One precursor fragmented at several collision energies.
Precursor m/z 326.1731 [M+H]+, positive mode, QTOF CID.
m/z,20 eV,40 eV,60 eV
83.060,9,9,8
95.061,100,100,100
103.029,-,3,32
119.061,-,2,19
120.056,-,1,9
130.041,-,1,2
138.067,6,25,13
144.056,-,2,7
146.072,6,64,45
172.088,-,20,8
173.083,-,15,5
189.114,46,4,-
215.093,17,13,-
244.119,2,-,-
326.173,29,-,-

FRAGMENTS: 215.093 C11H11N4O+; 189.114 C10H13N4+; 173.083 C9H9N4+; 172.088 C10H10N3+; 146.072 C8H8N3+; 138.067 C6H8N3O+; 119.061 C7H7N2+; 103.029 C6H3N2+
FORMULA: C16H19N7O
SMILES: Cn1nccc1CNC(=O)N1CCN(c2ccc(C#N)cn2)CC1
